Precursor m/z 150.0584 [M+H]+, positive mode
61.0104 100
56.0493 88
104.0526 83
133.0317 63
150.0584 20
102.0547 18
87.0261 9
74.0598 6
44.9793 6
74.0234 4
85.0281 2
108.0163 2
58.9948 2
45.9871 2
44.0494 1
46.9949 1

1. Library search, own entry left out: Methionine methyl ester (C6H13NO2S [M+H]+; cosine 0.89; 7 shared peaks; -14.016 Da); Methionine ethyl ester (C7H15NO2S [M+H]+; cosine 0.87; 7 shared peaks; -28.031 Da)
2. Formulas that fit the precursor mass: C5H11NO2S (+0.5 ppm), C3H5F2N5 (-1.2 ppm)
3. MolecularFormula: C5H11NO2S
4. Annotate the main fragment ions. 104.0526 C4H10NS+; 61.0104 C2H5S+; 56.0493 C3H6N+
5. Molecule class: Carboxylic acids and derivatives / Amino acids, peptides, and analogues
6. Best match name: L-methionine
7. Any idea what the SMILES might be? CSCCC(N)C(=O)O
8. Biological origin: Caenorhabditis elegans, Homo sapiens, Escherichia coli, Saccharomyces cerevisiae, among others
9. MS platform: Orbitrap ID-X
10. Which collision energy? merged NCE 15/20/60
